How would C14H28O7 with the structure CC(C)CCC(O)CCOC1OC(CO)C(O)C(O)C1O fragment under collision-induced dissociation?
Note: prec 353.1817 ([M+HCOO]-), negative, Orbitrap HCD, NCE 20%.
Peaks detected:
over 30%: 44.9978 [CHO2-]
5 to 30%: 307.1742
up to 5%: 353.1818
